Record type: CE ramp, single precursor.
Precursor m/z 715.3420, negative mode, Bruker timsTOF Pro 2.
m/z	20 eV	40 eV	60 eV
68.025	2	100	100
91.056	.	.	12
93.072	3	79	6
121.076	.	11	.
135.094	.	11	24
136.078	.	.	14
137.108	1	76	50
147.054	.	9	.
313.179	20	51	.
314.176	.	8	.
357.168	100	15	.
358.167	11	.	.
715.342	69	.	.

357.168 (C17H21N6O3-) dominates at low energy and 68.025 (C2H2N3-) at high energy.
State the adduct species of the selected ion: [2M-H]-
Which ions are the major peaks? 357.168 C17H21N6O3-; 313.179 C16H21N6O-; 136.078 C8H10NO-; 135.094 C8H11N2-; 121.076 C7H9N2-; 93.072 C7H9-; 91.056 C7H7-; 68.025 C2H2N3-
Proposed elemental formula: C17H22N6O3
Give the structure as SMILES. N1=NC1(CCC#C)CCC(=O)NC1CCCCC1n1cc(C(=O)O)nn1
